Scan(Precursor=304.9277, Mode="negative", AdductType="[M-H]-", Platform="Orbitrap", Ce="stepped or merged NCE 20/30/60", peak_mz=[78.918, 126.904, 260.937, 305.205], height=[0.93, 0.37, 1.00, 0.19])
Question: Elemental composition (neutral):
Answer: C13H7BrO2S
Question: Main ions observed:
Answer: 260.937 C12H6BrS-, 78.918 Br-
Question: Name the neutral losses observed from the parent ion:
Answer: CO2 (carbon dioxide) to 260.937
Question: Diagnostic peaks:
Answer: 78.918 = bromide
Question: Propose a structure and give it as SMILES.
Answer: O=C(O)c1sc2c(ccc3ccccc32)c1Br
